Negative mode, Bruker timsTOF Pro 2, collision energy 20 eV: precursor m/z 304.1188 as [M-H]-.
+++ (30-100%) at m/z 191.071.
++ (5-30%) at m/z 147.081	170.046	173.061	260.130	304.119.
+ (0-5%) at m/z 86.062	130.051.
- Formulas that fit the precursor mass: C16H19NO5 (-0.8 ppm), C11H20ClN5O3 (+2.0 ppm), C14H24FNOS2 (-7.4 ppm); 31 CHNOPSFCl formulas within 10 ppm
- Candidate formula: C16H19NO5
- What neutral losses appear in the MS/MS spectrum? CO2 (carbon dioxide) to 260.130
- Give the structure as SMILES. c12cc(C)c(C)cc1OC(C(=O)N1CCOCC1C(=O)O)C2
